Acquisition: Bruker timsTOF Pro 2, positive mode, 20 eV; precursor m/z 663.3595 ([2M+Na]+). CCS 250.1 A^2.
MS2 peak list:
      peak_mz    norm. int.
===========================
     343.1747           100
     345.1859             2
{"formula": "C16H24N4O3"}
